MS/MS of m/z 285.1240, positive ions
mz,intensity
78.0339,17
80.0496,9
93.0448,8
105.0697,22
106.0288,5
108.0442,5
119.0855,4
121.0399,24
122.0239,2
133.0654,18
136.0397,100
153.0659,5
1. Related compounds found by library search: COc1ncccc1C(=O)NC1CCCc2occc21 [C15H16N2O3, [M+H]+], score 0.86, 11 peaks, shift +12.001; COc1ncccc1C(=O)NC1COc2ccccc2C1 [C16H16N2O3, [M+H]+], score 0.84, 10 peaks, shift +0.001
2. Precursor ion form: [M+H]+
3. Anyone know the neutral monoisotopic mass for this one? 284.1161
4. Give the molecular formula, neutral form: C16H16N2O3
5. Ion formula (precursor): C16H17N2O3+
6. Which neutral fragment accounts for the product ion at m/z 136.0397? C9H11NO
7. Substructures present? amide, methoxy, benzene ring, pyridine
8. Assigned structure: COc1ncccc1C(=O)NC1CCOc2ccccc21
9. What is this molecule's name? N-(3,4-dihydro-2H-1-benzopyran-4-yl)-2-methoxypyridine-3-carboxamide
10. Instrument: Bruker timsTOF Pro 2
11. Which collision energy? 40 eV
12. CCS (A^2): 168.2
